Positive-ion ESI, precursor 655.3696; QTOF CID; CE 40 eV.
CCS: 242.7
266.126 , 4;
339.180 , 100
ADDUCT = [2M+Na]+
FORMULA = C17H24N4O2
FRAGMENTS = 339.180 C17H24N4NaO2+, 266.126 C14H17N3NaO+
SMILES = CNC(=O)CC1(O)CCCN(Cc2cn3cccc(C)c3n2)C1
